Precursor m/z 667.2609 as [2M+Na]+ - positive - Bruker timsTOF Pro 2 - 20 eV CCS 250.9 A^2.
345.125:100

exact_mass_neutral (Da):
322.1351
Molecular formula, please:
C16H22N2O3S
